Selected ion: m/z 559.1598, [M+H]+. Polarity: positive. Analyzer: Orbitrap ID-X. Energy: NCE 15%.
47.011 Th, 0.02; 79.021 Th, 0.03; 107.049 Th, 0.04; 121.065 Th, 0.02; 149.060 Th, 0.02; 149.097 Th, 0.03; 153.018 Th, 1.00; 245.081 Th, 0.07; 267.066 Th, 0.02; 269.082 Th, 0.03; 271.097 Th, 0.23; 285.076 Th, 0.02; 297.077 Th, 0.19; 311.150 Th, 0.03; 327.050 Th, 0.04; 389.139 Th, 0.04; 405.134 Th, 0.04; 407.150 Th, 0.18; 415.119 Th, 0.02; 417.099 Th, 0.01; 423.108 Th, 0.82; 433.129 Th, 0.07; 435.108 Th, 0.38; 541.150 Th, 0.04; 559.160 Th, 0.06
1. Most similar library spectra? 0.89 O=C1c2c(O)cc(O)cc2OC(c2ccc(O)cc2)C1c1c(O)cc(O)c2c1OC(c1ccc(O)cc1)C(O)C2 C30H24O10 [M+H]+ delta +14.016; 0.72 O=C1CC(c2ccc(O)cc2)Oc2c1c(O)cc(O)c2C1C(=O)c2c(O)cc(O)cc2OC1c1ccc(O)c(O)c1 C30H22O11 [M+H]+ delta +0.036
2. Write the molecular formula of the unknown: C31H26O10
3. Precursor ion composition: C31H27O10+
4. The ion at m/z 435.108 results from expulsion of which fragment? C7H8O2
5. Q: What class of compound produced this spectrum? Phenylpropanoids and polyketides > Isoflavonoids > Pyranoisoflavonoids
6. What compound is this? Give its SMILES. COc1ccc(C2Oc3cc(O)cc(O)c3C(=O)C2c2c(O)cc3c(c2O)CC(O)C(c2ccc(O)cc2)O3)cc1
